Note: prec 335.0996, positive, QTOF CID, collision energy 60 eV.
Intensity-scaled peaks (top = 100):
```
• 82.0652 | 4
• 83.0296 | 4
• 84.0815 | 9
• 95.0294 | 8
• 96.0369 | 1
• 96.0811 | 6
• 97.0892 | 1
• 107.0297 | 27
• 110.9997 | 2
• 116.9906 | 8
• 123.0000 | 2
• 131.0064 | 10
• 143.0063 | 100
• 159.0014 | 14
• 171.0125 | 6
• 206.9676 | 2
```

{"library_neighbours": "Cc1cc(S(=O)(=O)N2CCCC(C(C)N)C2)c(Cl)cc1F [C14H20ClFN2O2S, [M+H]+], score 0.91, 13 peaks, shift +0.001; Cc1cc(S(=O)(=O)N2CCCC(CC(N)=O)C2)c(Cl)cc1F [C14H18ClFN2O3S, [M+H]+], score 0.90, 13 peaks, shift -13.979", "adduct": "[M+H]+", "neutral_mass": "334.0918", "formula": "C14H20ClFN2O2S", "smiles": "CNCC1CCN(S(=O)(=O)c2cc(C)c(F)cc2Cl)CC1"}
